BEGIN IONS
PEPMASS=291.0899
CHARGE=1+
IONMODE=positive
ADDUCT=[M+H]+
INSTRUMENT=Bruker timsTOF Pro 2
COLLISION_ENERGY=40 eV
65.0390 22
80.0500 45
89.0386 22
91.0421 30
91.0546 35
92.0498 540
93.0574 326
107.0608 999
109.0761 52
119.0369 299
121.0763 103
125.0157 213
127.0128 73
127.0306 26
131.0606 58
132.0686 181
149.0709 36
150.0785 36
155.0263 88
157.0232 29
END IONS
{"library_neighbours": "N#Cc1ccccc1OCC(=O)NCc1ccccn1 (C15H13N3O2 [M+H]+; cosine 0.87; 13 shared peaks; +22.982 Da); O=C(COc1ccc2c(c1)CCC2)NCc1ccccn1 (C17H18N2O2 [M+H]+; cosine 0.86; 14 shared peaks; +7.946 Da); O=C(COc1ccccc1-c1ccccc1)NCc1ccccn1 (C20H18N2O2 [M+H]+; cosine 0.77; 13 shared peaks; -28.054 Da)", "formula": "C15H15ClN2O2", "precursor_ion": "C15H16ClN2O2+", "fragments": "155.0263 C8H8ClO+, 132.0686 C8H8N2+, 131.0606 C8H7N2+, 125.0157 C7H6Cl+, 121.0763 C7H9N2+, 107.0608 C6H7N2+, 93.0574 C6H7N+, 92.0498 C6H6N+", "smiles": "Cc1cc(Cl)ccc1OCC(=O)NCc1ccccn1", "name": "2-(4-chloro-2-methylphenoxy)-N-[(pyridin-2-yl)methyl]acetamide"}
